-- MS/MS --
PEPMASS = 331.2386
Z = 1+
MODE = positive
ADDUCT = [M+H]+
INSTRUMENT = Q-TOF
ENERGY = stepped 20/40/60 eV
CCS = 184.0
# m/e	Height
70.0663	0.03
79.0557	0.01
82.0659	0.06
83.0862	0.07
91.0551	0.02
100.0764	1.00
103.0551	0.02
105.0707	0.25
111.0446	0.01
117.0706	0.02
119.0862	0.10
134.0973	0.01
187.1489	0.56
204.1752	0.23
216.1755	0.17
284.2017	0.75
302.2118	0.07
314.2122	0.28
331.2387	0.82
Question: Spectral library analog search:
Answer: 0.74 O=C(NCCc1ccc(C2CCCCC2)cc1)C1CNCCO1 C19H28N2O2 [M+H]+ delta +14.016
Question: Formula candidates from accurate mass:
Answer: C20H30N2O2 (+1.8 ppm), C13H27FN8O (+6.5 ppm), C18H29F3N2 (+9.2 ppm), C17H31F5 (-9.9 ppm); 14 CHNOPSFCl formulas within 10 ppm
Question: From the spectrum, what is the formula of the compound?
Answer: C20H30N2O2
Question: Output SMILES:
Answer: NC1(C(=O)NCCc2ccc(C3CCCCC3)cc2)CCOCC1
